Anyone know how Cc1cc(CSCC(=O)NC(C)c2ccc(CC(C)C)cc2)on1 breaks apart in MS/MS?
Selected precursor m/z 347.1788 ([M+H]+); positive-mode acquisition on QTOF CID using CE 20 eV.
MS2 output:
small (up to 5%)	142.0290	171.1208
medium (5 to 30%)	170.0258	187.0541
large (over 30%)	161.1332
CCS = 192.5
